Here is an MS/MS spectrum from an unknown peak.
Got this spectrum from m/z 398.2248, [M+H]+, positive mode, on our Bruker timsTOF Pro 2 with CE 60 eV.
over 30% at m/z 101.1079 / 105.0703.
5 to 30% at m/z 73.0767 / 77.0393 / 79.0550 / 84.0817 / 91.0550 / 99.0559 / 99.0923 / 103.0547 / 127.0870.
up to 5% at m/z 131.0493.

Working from [M+H]+: M = 398.2248 - 1.0073 = 397.2175 Da.
56 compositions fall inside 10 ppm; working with C23H28FN3O2 (+2.4 ppm; RDBE 11).
Peak-by-peak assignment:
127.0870 C6H11N2O+, loss of C17H18FNO
105.0703 C8H9+, loss of C15H20FN3O2
103.0547 C8H7+, loss of C15H22FN3O2
101.1079 C5H13N2+, loss of C18H16FNO2
99.0923 C5H11N2+, loss of C18H18FNO2
99.0559 C4H7N2O+, loss of C19H22FNO
84.0817 C5H10N+, loss of C18H19FN2O2
Substructures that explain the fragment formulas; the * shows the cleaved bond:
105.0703 *CCc1ccccc1
103.0547 *CCc1ccccc1
101.1079 *N1CCCN(*)CC1
99.0923 *N1CCCN(*)CC1
Assigned: N-[2-(4-fluorophenyl)ethyl]-4-(3-phenylpropanoyl)-1,4-diazepane-1-carboxamide / C23H28FN3O2 / O=C(CCc1ccccc1)N1CCCN(C(=O)NCCc2ccc(F)cc2)CC1
